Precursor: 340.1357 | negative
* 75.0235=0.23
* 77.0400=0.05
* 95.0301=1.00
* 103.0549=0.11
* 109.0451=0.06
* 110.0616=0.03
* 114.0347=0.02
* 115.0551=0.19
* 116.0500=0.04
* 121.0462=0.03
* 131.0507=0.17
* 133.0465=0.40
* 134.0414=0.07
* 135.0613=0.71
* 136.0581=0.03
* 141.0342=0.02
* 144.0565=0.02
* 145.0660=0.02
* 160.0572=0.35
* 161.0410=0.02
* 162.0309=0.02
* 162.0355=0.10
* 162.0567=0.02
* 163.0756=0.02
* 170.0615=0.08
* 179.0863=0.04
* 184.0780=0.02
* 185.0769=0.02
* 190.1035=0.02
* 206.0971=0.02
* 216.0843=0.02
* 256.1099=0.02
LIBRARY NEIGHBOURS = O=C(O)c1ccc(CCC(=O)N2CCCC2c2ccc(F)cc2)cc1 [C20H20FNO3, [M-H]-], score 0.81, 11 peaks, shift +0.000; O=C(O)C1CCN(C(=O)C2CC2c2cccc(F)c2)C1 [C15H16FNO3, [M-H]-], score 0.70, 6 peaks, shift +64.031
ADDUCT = [M-H]-
NEUTRAL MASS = 341.1427
FORMULA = C20H20FNO3
FRAGMENTS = 160.0572 C10H7FN-, 135.0613 C9H8F-, 133.0465 C9H6F-, 95.0301 C6H4F-, 75.0235 C6H3-
SMILES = c1cc(CCC(=O)N2CCCC2c2cccc(F)c2)ccc1C(=O)O
INSTRUMENT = Bruker timsTOF Pro 2
COLLISION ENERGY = 60 eV
CCS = 186.0
